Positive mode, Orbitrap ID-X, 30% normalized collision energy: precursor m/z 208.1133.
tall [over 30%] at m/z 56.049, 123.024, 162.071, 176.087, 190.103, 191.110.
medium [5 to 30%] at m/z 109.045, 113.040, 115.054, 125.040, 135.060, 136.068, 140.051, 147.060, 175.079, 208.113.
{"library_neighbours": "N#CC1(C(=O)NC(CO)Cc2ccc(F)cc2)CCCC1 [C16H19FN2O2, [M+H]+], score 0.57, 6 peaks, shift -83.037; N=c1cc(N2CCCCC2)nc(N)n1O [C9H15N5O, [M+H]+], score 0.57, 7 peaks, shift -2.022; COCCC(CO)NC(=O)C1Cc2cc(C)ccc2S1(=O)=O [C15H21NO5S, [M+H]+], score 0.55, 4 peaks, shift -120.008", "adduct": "[M+H]+", "candidate_formulas": "C12H14FNO (+0.4 ppm)", "formula": "C12H14FNO", "precursor_ion": "C12H15FNO+", "neutral_losses": "H2O (water) to 190.103", "smiles": "CCC(=NO)C(C)=Cc1ccc(F)cc1"}
